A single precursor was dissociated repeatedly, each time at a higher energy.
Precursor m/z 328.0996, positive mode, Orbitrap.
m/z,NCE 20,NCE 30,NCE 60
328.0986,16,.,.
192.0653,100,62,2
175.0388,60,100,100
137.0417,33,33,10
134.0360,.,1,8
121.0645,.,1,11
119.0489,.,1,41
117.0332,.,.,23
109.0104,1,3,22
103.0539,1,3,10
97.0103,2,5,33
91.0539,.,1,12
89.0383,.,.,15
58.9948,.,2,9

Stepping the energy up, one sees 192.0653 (C10H10NO3+) lose its lead to 175.0388 (C10H7O3+).
Question: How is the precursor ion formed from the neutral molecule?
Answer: [M+H]+
Question: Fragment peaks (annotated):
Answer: 192.0653 C10H10NO3+; 175.0388 C10H7O3+; 137.0417 C8H9S+; 121.0645 C8H9O+; 119.0489 C8H7O+; 117.0332 C8H5O+; 109.0104 C6H5S+; 97.0103 C5H5S+
Question: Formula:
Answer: C18H17NO3S
Question: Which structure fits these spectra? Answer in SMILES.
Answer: c1cscc1C1(CNC(=O)c2cc3cccc(OC)c3o2)CC1
